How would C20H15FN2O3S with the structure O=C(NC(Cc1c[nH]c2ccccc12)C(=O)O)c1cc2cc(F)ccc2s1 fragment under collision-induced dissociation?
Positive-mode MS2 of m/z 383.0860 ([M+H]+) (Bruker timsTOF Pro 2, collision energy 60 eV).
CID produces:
strong (>30%): 107.030 151.002 178.997
medium (5-30%): 115.055 117.058 118.066 130.066 132.081 142.066 170.061
weak (<5%): 146.060 159.092
